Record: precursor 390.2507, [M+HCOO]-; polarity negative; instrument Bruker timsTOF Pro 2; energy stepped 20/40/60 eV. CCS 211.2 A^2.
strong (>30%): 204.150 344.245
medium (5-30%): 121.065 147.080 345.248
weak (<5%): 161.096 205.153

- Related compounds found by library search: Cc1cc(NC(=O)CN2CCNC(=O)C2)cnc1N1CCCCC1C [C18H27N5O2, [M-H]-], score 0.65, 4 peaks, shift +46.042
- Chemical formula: C19H31N5O
- What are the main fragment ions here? 344.245 C19H30N5O-, 204.150 C12H18N3-
- What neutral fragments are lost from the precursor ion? CH2O2 (formic acid from the adduct) to 344.245
- Which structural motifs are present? secondary amine; urea; pyridine; piperidine
- Enter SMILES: Cc1cc(NC(=O)NCC2CCCNC2)cnc1N1CCCCC1C
